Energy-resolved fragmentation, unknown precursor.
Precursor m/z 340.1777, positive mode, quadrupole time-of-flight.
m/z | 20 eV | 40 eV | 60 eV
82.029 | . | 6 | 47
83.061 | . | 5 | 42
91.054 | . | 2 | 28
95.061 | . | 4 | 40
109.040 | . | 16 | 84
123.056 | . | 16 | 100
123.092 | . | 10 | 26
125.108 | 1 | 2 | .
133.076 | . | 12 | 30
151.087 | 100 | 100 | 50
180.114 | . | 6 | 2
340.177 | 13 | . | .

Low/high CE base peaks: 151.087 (C8H11N2O+) / 123.056 (C6H7N2O+).
{"adduct": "[M+H]+", "fragments": "151.087 C8H11N2O+, 133.076 C8H9N2+, 123.092 C7H11N2+, 123.056 C6H7N2O+, 109.040 C5H5N2O+, 91.054 C7H7+, 83.061 C4H7N2+", "formula": "C18H21N5O2", "smiles": "Cc1ccccc1-c1nc(CNC(=O)c2cn(C)nc2C(C)C)no1"}
